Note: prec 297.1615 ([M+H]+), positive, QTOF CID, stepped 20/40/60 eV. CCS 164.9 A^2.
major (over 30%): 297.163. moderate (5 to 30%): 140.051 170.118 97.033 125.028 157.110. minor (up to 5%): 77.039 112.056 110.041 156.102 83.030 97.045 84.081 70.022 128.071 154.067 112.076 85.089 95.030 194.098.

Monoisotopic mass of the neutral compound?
296.1536
The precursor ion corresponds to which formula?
C15H22FN2O3+
Formula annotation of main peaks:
170.118 C9H16NO2+, 157.110 C8H15NO2+, 140.051 C7H7FNO+, 125.028 C6H4FNO+, 112.056 C6H7FN+, 97.033 C5H4FN+
The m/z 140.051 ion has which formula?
C7H7FNO+
Neutral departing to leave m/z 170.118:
C6H6FNO
Anyone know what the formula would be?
C15H21FN2O3
Total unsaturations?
6
Which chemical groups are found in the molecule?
methoxy; tertiary amine; pyridine; morpholine; aryl fluoride
Give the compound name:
rac-2-{[(4aR,7aS)-2,2-dimethyl-hexahydro-2H-furo[3,4-b][1,4]oxazin-4-yl]methyl}-3-fluoro-6-methoxypyridine
Identify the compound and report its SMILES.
COc1ccc(F)c(CN2CC(C)(C)OC3COCC32)n1
